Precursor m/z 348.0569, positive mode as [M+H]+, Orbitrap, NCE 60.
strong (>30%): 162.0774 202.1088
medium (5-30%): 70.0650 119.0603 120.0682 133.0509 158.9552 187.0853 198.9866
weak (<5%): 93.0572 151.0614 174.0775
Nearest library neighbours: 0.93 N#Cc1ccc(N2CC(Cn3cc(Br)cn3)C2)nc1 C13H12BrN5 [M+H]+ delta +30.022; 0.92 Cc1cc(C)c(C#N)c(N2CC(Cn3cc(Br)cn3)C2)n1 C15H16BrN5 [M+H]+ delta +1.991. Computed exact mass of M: 347.0494. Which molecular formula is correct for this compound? C13H14BrN7. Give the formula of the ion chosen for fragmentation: C13H15BrN7+. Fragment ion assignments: 202.1088 C10H12N5+, 198.9866 C7H8BrN2+, 162.0774 C7H8N5+, 158.9552 C4H4BrN2+, 133.0509 C6H5N4+, 120.0682 C7H8N2+, 119.0603 C7H7N2+, 70.0650 C4H8N+. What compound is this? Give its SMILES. Cn1ncc2c(N3CC(Cn4cc(Br)cn4)C3)ncnc21.
